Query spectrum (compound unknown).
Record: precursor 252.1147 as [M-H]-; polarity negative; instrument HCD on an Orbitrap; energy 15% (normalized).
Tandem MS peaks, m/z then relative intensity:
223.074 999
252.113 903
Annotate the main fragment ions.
223.074 C13H9N3O-
What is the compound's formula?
C15H15N3O
Chemical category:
Quinolines and derivatives / Benzoquinolines
Functional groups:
aniline nitrogen, benzene ring, pyridine
Propose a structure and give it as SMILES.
CCOc1ccc2nc3cc(N)ccc3c(N)c2c1
Identify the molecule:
Ethacridine
